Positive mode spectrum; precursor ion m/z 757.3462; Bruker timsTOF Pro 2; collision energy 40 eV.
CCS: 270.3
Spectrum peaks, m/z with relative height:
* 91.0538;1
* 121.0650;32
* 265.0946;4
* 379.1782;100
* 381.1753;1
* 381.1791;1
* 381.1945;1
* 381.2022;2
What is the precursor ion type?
[2M+H]+
Deduce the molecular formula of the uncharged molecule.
C21H22N4O3
Which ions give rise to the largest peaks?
379.1782 C21H23N4O3+; 121.0650 C8H9O+
Structural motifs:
amide, methoxy, benzene ring, imidazole
Inferred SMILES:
COc1ccccc1Cn1cnc2cc(C(=O)N3CC(C)(C(N)=O)C3)ccc21
